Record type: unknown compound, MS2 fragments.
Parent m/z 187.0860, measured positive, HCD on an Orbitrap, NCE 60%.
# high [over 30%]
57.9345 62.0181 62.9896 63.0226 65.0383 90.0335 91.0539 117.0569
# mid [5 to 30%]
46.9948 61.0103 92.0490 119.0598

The [M+H-H2O]+ assignment implies a neutral mass of 187.0860 + 17.0033 = 204.0893 Da.
There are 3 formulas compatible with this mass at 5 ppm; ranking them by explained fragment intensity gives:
C11H12N2O2 -2.9 ppm, 68%
C6H12F4N2O +3.5 ppm, 0%
C6H12F4N2O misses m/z 117.0569; C11H12N2O2 gets it as C8H7N+.
Since C11H12N2O2 explains more fragment intensity than any rival, it was chosen (-2.9 ppm, RDBE 7).
Fragments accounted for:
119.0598 C7H7N2+, loss of C4H4O
117.0569 C8H7N+, loss of C3H4NO
92.0490 C6H6N+, loss of C5H5NO
90.0335 C6H4N+, loss of C5H7NO
All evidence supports C11H12N2O2 with the connectivity CC1=NN(c2ccc(C(=O)O)cc2)CC1.
Similar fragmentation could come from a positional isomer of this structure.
